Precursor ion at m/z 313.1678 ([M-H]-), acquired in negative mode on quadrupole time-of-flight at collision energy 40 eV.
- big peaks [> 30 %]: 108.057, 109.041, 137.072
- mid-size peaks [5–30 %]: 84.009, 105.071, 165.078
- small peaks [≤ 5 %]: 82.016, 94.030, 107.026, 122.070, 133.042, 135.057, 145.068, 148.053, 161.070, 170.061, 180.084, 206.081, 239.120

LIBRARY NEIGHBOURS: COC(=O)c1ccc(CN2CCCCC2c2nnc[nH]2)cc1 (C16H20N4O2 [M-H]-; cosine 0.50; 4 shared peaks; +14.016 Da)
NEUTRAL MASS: 314.1743
FORMULA: C17H22N4O2
FRAGMENTS: 108.057 C5H6N3-; 105.071 C8H9-; 84.009 C3H2NO2-
SMILES: Cc1ccccc1CC(CO)NC(=O)Cn1cc(C2CC2)nn1
